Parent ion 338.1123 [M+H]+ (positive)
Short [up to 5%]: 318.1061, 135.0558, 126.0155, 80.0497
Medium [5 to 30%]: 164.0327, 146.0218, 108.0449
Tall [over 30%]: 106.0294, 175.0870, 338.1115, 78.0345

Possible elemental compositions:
C11H20N3O7P (+3.4 ppm), C16H14F3N3O2 (+3.6 ppm), C19H11N7 (-7.6 ppm), C15H22ClF2NOS (-8.4 ppm); 71 CHNOPSFCl formulas within 10 ppm
Give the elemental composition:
C16H14F3N3O2
What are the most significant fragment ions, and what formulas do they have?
318.1061 C16H14F2N3O2+, 175.0870 C10H11N2O+, 164.0327 C6H5F3NO+, 146.0218 C6H3F3N+, 108.0449 C6H6NO+
Detected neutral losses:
FH (hydrogen fluoride) to 318.1061
Structure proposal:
O=C(c1cccnc1)N1CCC(Oc2ccc(C(F)(F)F)cn2)C1
Instrument:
Bruker timsTOF Pro 2
CE:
20/40/60 eV combined
